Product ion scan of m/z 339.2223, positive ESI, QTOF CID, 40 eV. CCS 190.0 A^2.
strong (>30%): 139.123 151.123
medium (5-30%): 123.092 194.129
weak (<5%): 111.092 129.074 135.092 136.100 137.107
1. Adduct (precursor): [M+H]+
2. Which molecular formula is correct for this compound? C17H30N4OS
3. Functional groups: urea; thioether; pyrazole
4. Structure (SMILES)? CCSC1CCC(NC(=O)NCc2c(CC)nn(C)c2CC)C1
